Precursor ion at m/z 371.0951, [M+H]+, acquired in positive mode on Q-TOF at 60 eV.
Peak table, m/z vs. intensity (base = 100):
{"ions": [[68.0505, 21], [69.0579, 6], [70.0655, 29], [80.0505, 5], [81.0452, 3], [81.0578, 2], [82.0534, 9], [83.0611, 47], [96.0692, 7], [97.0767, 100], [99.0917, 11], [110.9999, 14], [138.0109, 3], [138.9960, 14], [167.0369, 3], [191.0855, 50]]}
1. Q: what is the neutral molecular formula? C15H19ClN4O3S
2. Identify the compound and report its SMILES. C(C)S(=O)(=O)N1CCN(Cc2noc(-c3cccc(Cl)c3)n2)CC1
